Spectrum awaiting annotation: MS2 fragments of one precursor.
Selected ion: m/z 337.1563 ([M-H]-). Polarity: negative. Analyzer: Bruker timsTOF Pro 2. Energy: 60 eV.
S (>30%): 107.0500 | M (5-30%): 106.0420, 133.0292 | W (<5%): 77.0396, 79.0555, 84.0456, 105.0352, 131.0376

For [M-H]- the neutral molecule weighs 337.1563 + 1.0073 = 338.1636.
Entry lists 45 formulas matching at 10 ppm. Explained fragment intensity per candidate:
C13H22N8OS -0.4 ppm, 100%
C20H22N2O3 +1.6 ppm, 100%
C17H23FN2O4 -1.8 ppm, 100%
C15H23ClN6O +4.1 ppm, 100%
C14H23N6O2P +4.6 ppm, 100%
Fragment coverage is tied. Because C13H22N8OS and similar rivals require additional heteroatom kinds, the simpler C20H22N2O3 is chosen (+1.6 ppm; RDBE 11).
Product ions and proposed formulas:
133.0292 C8H5O2-, loss of C12H16N2O
107.0500 C7H7O-, loss of C13H14N2O2
106.0420 C7H6O-, loss of C13H15N2O2
Substructure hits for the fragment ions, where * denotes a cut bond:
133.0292 *C(=O)Cc1ccccc1O
107.0500 *Cc1ccccc1O
106.0420 *Cc1ccccc1O
These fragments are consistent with 2-(2-hydroxyphenyl)-N-({2-[(2-oxopyrrolidin-1-yl)methyl]phenyl}methyl)acetamide, C20H22N2O3 (O=C(Cc1ccccc1O)NCc1ccccc1CN1CCCC1=O).
